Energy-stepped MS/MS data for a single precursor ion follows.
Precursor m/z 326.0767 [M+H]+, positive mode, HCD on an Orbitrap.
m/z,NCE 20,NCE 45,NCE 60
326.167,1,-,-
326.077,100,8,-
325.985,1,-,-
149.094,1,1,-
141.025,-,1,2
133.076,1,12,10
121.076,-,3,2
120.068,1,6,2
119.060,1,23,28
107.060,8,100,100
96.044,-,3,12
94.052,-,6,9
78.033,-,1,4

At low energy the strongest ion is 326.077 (C14H14F2N3O2S+), but at high energy 107.060 (C6H7N2+) outgrows it.
Question: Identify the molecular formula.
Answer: C14H13F2N3O2S
Question: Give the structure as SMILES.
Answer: O=S(=O)(NC1CN(c2ccccn2)C1)c1cc(F)cc(F)c1
